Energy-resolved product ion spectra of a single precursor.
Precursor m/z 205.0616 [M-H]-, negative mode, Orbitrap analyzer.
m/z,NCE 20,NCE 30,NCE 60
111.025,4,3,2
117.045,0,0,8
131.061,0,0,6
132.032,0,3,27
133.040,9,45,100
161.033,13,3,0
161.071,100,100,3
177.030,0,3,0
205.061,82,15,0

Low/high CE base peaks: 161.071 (C9H9N2O-) / 133.040 (C7H5N2O-).
- Assigned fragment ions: 161.071 C9H9N2O-, 133.040 C7H5N2O-, 132.032 C7H4N2O-
- Which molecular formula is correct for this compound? C10H10N2O3
- Elucidated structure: c12ccc(C(=O)O)cc1n(CC)c(=O)[nH]2
